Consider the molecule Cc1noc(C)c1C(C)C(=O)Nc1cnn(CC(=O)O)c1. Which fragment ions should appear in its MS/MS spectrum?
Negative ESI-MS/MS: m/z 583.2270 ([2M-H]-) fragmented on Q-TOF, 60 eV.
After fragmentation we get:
# high [above 30% of base peak]
124.0772 [C7H10NO-]; 247.1201 [C12H15N4O2-]
# mid [5-30%]
80.0506 [C5H6N-]; 83.0510; 106.0661 [C7H8N-]; 107.0130; 109.0300; 122.0360 [C5H4N3O-]; 122.0610 [C7H8NO-]; 178.0987; 206.0937
# low [below 5%]
95.0249 [C4H3N2O-]; 96.0566 [C4H6N3-]; 97.0663; 108.0455 [C6H6NO-]; 150.0555 [C8H8NO2-]; 150.0686 [C7H8N3O-]
Collision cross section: 237.5
